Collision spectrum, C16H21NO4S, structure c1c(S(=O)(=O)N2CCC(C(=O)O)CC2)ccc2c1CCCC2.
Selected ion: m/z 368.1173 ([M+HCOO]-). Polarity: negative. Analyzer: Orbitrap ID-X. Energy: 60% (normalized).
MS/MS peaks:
195.0474 / 100 | 278.1206 / 54 = C15H20NO2S- | 210.0583 / 42 | 63.9618 / 15 = O2S- | 64.9696 / 7 = HO2S-
